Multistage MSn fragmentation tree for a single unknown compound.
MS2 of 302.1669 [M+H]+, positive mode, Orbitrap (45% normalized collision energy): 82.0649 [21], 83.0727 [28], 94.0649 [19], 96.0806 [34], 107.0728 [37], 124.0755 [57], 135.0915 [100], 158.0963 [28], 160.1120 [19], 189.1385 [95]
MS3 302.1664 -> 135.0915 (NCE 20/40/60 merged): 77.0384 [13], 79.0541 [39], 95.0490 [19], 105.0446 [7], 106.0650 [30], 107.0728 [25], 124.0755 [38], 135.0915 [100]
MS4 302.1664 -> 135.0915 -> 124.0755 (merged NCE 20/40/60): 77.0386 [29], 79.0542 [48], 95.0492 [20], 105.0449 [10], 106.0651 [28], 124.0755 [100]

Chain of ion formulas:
C17H21FN3O+ -(C9H10FNO)-> C8H11N2+
Formula: C17H20FN3O
Smiles: Cc1cccc(CN2CCC(COc3ccc(F)cn3)C2)n1
